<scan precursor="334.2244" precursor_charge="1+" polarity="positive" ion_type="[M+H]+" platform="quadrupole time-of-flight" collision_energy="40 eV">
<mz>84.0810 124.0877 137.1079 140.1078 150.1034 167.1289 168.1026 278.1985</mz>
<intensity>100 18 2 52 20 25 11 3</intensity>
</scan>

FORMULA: C17H27N5O2
SMILES: n1nc(C(C)NC(=O)C2CCCCN2C(=O)CC)n2c1CCCC2
